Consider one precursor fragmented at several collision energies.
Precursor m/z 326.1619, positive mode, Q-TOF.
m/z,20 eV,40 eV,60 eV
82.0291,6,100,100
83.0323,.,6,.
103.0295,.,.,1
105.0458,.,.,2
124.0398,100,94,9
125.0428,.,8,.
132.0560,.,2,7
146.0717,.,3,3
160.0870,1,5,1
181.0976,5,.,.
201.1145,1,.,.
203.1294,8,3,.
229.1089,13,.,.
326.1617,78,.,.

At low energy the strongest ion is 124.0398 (C6H6NO2+), but at high energy 82.0291 (C4H4NO+) outgrows it.
Question: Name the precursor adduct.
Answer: [M+H]+
Question: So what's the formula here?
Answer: C17H19N5O2
Question: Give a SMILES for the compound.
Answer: Cc1noc(C)c1C(=O)N1CCCN(c2ncccc2C#N)CC1
